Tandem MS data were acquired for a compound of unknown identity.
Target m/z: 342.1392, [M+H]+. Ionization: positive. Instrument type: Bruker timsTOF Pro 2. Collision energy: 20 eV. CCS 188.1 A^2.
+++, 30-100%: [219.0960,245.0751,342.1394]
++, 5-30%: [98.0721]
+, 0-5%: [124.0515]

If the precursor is [M+H]+, then M = 342.1392 - 1.0073 = 341.1319 Da.
Of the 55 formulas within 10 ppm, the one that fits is C17H19N5OS (+2.6 ppm, RDBE 11).
The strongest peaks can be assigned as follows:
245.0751 C13H13N2OS+, loss of C4H7N3
219.0960 C12H15N2S+, loss of C5H5N3O
98.0721 C4H8N3+, loss of C13H12N2OS
The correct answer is 3-(3-methyl-1H-pyrazol-4-yl)-1-{4-methyl-5-[(4-methylphenyl)methyl]-1,3-thiazol-2-yl}urea, C17H19N5OS, SMILES Cc1ccc(Cc2sc(NC(=O)Nc3c[nH]nc3C)nc2C)cc1.
